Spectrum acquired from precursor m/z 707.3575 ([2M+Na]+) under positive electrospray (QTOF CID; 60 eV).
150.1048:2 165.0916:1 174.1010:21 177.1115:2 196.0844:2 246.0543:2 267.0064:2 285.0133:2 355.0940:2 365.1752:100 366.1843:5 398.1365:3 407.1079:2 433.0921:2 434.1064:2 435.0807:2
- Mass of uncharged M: 342.1856
- Suggest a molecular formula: C19H23FN4O
- Fragment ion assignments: 365.1752 C19H23FN4NaO+
- Structure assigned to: N-{[1-(3-fluorophenyl)cyclopropyl]methyl}-2-(1H-pyrazol-3-yl)piperidine-1-carboxamide
- Resolved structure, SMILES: O=C(NCC1(c2cccc(F)c2)CC1)N1CCCCC1c1cc[nH]n1
